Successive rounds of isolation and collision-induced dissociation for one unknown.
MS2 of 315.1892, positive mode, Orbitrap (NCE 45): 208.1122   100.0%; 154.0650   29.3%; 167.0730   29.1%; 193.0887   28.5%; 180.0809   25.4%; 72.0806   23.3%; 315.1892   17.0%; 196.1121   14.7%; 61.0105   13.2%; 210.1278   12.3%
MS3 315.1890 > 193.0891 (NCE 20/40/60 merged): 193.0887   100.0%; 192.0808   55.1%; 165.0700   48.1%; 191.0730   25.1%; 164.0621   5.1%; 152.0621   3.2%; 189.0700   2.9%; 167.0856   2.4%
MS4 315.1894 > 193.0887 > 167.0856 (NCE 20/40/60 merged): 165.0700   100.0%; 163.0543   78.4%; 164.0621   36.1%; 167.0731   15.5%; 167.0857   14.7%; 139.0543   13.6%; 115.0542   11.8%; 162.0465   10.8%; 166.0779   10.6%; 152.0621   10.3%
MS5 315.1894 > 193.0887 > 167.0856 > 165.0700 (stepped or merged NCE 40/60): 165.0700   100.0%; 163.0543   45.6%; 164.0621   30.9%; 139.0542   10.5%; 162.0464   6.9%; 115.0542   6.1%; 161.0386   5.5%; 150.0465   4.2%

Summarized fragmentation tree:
C19H27N2S+ -(C5H16NS)-> C14H11N+ -(CN)-> C13H11+ -(H2)-> C13H9+
adduct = [M+H]+
formula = C19H26N2S
class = Indoloquinolines
smiles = CCCN1CC(CSC)CC2c3cccc4[nH]cc(c34)CC21
name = pergolide
